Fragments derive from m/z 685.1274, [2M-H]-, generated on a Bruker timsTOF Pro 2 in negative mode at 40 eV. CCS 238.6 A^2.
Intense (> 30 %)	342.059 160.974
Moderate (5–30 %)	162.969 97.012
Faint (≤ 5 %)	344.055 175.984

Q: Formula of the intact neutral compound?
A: C13H17N3O4S2
Q: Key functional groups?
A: carboxylic acid, sulfonamide, thiophene, pyrazole
Q: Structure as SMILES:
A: Cc1ccsc1S(=O)(=O)NC(C(=O)O)c1c(C)nn(C)c1C
